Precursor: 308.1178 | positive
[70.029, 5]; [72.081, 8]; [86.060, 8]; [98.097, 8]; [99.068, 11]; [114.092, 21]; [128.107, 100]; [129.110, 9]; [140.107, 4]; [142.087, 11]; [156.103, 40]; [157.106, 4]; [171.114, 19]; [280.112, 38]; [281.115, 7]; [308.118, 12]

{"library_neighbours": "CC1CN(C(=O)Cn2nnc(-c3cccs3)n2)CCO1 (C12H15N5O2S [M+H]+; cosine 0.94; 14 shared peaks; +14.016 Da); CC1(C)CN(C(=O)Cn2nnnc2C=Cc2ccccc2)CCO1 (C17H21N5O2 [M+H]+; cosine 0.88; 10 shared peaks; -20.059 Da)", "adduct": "[M+H]+", "formula": "C13H17N5O2S", "groups": "amide, morpholine, thiophene", "smiles": "CCC1CN(C(=O)Cn2nnc(-c3cccs3)n2)CCO1", "instrument": "Bruker timsTOF Pro 2", "collision_energy": "20/40/60 eV combined", "ccs": "176.5"}
